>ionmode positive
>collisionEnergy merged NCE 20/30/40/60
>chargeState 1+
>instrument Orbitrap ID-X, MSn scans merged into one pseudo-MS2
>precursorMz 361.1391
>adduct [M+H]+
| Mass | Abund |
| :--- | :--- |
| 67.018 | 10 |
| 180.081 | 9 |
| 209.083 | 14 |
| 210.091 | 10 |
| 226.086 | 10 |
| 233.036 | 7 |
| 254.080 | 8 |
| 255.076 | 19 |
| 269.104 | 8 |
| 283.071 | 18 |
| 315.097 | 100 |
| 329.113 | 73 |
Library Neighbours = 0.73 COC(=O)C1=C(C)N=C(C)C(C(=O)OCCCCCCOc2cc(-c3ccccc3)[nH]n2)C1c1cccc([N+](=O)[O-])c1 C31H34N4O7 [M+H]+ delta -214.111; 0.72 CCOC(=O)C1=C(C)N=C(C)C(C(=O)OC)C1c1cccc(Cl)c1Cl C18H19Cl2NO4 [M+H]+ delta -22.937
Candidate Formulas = C18H20N2O6 (-0.9 ppm), C14H16F4N6O (-1.0 ppm), C14H24F3O5P (+1.3 ppm); 46 CHNOPSFCl formulas within 5 ppm
Formula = C18H20N2O6
Fragments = 329.113 C17H17N2O5+, 315.097 C16H15N2O5+, 283.071 C15H11N2O4+, 255.076 C14H11N2O3+, 67.018 C4H3O+
Class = Organoheterocyclic compounds > Pyridines and derivatives > Hydropyridines
Smiles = CCOC(=O)C1=C(C)NC(C)=C(C(=O)OC)C1c1cccc([N+](=O)[O-])c1
Name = nitrendipine
